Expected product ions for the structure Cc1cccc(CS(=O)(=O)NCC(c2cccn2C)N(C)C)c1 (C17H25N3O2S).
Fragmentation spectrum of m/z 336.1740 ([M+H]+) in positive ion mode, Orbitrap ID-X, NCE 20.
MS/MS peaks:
105.0699 42 C8H9+
108.0808 3 C7H10N+
121.0762 11 C7H9N2+
122.0839 75 C7H10N2+
146.0966 5
184.1124 5
198.1280 8
210.1281 5
227.1547 100
291.1168 52 C15H19N2O2S+
